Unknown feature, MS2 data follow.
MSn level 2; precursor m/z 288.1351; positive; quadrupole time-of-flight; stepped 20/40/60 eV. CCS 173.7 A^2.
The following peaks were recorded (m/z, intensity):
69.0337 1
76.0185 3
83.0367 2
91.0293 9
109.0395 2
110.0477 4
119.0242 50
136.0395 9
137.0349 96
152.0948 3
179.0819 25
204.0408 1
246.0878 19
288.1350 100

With [M+H]+ as the ion type, we get M = 288.1351 - 1.0073 = 287.1278.
Tolerance 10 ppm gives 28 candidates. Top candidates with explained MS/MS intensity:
C12H18FN3O4 -1.1 ppm, 69%
C15H17N3O3 +2.9 ppm, 100%
C9H18N7O2P +6.5 ppm, 91%
C8H14FN9O2 +8.3 ppm, 91%
C15H17N3O3 is favoured by the fragmentation data (+2.9 ppm; RDBE 9).
Fragment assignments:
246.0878 C12H12N3O3+, loss of propene (C3H6)
179.0819 C9H11N2O2+, loss of C6H7NO
137.0349 C6H5N2O2+, loss of C9H13NO
136.0395 C7H6NO2+, loss of C8H12N2O
119.0242 C6H3N2O+, loss of C9H15NO2
Our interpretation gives 5-cyclopropyl-N-(6-oxo-1-propyl-1,6-dihydropyridin-3-yl)-1,2-oxazole-3-carboxamide (C15H17N3O3): CCCn1cc(NC(=O)c2cc(C3CC3)on2)ccc1=O
